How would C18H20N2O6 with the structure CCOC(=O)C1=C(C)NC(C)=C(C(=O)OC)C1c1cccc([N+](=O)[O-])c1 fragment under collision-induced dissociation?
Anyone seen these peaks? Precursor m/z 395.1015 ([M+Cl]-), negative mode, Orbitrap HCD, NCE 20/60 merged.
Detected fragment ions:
dominant (30-100%): 359.1231
intermediate (5-30%): 45.9930	92.0263	122.0243	236.0917
minor (0-5%): 108.0213	313.0816	327.0970
